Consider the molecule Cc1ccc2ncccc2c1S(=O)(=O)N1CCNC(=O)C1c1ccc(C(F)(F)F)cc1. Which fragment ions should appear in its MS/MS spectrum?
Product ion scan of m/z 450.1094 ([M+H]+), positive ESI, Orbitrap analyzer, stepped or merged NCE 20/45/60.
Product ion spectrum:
142.065 51 <C10H8N+>
143.073 100 <C10H9N+>
144.081 17 <C10H10N+>
158.060 20 <C10H8NO+>
160.076 20 <C10H10NO+>
206.027 14 <C10H8NO2S+>
223.068 16 <C11H9F2N2O+>
450.110 23 <C21H19F3N3O3S+>
